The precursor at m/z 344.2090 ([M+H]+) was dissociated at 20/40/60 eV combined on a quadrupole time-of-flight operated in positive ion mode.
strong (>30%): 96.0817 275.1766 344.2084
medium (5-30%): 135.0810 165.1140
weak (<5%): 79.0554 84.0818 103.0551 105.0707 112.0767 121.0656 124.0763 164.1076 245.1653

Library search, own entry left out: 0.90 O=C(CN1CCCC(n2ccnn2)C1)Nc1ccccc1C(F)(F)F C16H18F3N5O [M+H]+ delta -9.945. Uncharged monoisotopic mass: 343.2008. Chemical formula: C18H25N5O2. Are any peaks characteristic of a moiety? 121.0656 = methoxybenzyl. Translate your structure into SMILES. COc1ccc(CCNC(=O)CN2CCCC2Cn2cncn2)cc1.
